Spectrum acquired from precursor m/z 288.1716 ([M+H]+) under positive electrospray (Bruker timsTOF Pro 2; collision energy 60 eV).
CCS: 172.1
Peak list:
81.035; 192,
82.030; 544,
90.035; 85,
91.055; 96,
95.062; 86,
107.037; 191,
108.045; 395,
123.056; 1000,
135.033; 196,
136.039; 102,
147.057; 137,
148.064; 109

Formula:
C16H21N3O2
SMILES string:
CCOc1ccc(N(CC)C(=O)c2cn(C)nc2C)cc1
